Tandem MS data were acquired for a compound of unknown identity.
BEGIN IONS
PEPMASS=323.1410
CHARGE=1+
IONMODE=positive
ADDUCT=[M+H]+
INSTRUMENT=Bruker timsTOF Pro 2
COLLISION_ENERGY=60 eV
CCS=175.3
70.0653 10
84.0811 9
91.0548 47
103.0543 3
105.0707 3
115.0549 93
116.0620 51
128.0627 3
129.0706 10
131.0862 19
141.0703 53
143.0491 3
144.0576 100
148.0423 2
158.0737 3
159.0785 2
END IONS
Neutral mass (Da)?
322.1351
Proposed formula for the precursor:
C16H23N2O3S+
Top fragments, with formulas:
144.0576 C10H8O+, 141.0703 C11H9+, 115.0549 C9H7+
Write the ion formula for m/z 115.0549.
C9H7+
Neutral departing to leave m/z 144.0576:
C6H15N2O2S
Diagnostic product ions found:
91.0548 = benzyl/tropylium, 70.0653 = pyrrolinium (proline/pyrrolidine immonium)
From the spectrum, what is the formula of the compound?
C16H22N2O3S
Rings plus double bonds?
7
Substructure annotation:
amide; sulfonamide; benzene ring; pyrrolidine
Annotation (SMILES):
NS(=O)(=O)CC1CCCN1C(=O)C1CC1c1ccccc1C
